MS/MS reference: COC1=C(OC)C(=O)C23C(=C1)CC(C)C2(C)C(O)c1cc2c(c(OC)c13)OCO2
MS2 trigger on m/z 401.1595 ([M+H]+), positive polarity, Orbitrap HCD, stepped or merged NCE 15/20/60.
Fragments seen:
* 165.0545 : 0.059 <C9H9O3+>
* 255.0652 : 0.130 <C15H11O4+>
* 283.0604 : 0.131 <C16H11O5+>
* 298.0837 : 0.404 <C17H14O5+>
* 313.1072 : 0.082 <C18H17O5+>
* 341.1017 : 1.000 <C19H17O6+>
* 355.1539 : 0.217 <C21H23O5+>
* 383.1490 : 0.406 <C22H23O6+>
